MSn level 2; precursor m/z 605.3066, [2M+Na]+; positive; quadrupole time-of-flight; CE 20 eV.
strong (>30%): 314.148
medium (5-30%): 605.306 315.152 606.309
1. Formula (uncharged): C15H21N3O3
